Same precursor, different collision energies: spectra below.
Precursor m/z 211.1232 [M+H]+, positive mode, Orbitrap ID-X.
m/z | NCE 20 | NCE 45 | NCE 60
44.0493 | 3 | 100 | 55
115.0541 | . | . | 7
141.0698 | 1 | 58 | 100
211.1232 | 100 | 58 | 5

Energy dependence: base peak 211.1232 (C14H15N2+) at low CE -> 141.0698 (C11H9+) at high CE.
fragments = 141.0698 C11H9+, 44.0493 C2H6N+
formula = C14H14N2
class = Benzenoids > Naphthalenes
smiles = c1ccc2c(CC3=NCCN3)cccc2c1
name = naphazoline
